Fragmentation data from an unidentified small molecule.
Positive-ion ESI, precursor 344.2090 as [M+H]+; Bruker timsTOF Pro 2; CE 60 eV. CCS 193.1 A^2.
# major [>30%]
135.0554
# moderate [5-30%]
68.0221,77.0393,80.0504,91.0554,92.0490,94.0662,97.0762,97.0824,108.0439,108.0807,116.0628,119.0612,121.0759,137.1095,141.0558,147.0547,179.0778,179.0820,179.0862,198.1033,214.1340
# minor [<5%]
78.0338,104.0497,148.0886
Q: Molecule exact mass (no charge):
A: 343.2008
Q: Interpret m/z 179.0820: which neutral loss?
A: C9H15N3
Q: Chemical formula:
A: C18H25N5O2
Q: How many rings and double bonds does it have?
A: 9
Q: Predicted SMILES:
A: CC1Cc2c(C(=O)N(C)Cc3cnc(C(C)C)nc3)n[nH]c2C(C)O1
